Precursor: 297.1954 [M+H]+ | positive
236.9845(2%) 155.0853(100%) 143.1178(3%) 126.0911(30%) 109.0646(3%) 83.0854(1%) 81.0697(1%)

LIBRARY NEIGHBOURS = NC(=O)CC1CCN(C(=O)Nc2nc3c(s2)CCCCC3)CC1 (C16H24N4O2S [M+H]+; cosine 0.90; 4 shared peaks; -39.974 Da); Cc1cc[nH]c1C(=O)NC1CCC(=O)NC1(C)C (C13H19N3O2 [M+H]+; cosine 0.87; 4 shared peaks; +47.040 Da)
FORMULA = C19H24N2O
SMILES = CC(NC(=O)C1CCCC1CN)c1cccc2ccccc12
INSTRUMENT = Orbitrap ID-X
COLLISION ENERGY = 30% (normalized)
